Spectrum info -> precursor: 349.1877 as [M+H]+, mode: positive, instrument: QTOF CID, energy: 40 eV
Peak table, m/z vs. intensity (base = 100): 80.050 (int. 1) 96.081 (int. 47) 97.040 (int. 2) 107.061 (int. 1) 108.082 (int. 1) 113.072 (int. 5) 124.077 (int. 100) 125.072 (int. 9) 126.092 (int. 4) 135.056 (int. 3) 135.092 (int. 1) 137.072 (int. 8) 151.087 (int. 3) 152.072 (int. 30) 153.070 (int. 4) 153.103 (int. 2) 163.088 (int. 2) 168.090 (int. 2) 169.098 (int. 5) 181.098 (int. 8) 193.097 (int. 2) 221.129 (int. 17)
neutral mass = 348.1798
candidate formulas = C17H30ClFN2S (+0.6 ppm), C17H24N4O4 (+1.9 ppm), C12H25ClN8O2 (+4.4 ppm), C8H23F3N10S (+7.0 ppm); 39 CHNOPSFCl formulas within 10 ppm
formula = C17H24N4O4
smiles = CCCc1nc(C)c(C(=O)NC2COCC2Oc2cnn(CC)c2)o1
